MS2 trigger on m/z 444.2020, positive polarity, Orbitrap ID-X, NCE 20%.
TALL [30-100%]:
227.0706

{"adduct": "[M+NH4]+", "neutral_mass": "426.1679", "formula": "C24H26O7", "fragments": "227.0706 C14H11O3+", "class": "Coumarins and derivatives / Furanocoumarins", "name": "3'-Angeloyloxy-4'-senecioyloxy-2',3'-dihydrooroselol", "smiles": "CC=C(C)C(=O)OC1c2c(ccc3ccc(=O)oc23)OC1C(C)(C)OC(=O)C=C(C)C"}
